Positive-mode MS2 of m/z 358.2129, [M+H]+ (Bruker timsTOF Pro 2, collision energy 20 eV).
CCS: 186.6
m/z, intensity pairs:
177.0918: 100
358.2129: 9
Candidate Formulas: C20H27N3O3 (+1.1 ppm), C15H27F4N3O2 (+4.7 ppm), C16H33ClFNO4 (-7.3 ppm), C17H31N3O3S (-8.4 ppm), C15H25F2N7O (-9.1 ppm); 40 CHNOPSFCl formulas within 10 ppm
Formula: C20H27N3O3
Groups: methoxy, secondary amine, benzene ring, pyrazole
Smiles: COc1cc(CNC2CCCOC2c2cnn(C)c2)c2c(c1)CC(C)O2
